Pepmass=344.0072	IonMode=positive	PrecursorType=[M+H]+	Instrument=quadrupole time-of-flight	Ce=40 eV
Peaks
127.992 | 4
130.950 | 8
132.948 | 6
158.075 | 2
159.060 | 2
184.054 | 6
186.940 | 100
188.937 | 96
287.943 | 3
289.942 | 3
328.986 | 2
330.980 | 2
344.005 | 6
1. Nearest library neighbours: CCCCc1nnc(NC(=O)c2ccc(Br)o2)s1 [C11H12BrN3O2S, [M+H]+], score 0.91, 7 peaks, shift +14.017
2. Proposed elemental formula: C12H14BrN3O2S
3. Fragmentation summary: 186.940 C6H4BrO2+, 184.054 C7H10N3OS+, 130.950 C4H4Br+
4. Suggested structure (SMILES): Cc1cc(Br)oc1C(=O)Nc1nnc(C(C)(C)C)s1
